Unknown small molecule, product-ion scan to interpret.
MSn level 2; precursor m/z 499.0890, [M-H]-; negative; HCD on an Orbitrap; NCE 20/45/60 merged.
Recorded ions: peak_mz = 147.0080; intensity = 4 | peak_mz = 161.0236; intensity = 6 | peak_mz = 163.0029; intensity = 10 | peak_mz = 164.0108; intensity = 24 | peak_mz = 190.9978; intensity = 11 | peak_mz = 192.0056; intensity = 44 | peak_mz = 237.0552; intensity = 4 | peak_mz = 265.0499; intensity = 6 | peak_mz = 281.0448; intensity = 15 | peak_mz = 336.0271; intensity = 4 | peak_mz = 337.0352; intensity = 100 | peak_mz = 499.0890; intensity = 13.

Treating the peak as [M-H]- leaves a neutral of 499.0890 + 1.0073 = 500.0963 Da.
274 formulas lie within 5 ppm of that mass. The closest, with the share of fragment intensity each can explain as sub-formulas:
C25H24O7S2 -0.1 ppm, 100%
C17H20N6O10S +0.2 ppm, 100%
C24H20O12 +1.6 ppm, 100%
Equal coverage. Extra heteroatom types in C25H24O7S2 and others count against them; C24H20O12 stands (+1.6 ppm, RDBE 15).
Assign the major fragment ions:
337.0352 C18H9O7-, loss of an anhydrohexose (C6H10O5)
336.0271 C18H8O7-, loss of C6H11O5
192.0056 C9H4O5-, loss of C15H15O7
190.9978 C9H3O5-, loss of C15H16O7
164.0108 C8H4O4-, loss of C16H15O8
163.0029 C8H3O4-, loss of C16H16O8
161.0236 C9H5O3-, loss of C15H14O9
Which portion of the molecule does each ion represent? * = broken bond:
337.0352 *Oc1cc2oc(=O)c(Oc3ccc4ccc(=O)oc4c3)cc2cc1O
336.0271 *Oc1cc2oc(=O)c(Oc3ccc4ccc(=O)oc4c3)cc2cc1O
192.0056 *Oc1cc2oc(=O)c(O*)cc2cc1O
190.9978 *Oc1cc2oc(=O)c(O*)cc2cc1O
Biosynthetic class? Shikimates and Phenylpropanoids > Coumarins > Simple coumarins
From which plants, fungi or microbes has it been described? Daphne oleoides
Annotated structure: demethyldaphnoretin-7-O-glucoside (C24H20O12), O=c1ccc2ccc(Oc3cc4cc(O)c(OC5OC(CO)C(O)C(O)C5O)cc4oc3=O)cc2o1
